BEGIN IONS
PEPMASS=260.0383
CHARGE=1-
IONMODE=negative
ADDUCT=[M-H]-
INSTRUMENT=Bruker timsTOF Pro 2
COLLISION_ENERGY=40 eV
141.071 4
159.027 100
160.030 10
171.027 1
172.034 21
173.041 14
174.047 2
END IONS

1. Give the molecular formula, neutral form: C13H11NO3S
2. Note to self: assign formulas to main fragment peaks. 159.027 C10H7S-
3. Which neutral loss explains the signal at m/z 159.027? C3H3NO3
4. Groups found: carboxylic acid, amide, benzene ring, thiophene
5. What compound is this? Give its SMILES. O=C(O)CNC(=O)c1ccc(-c2ccccc2)s1
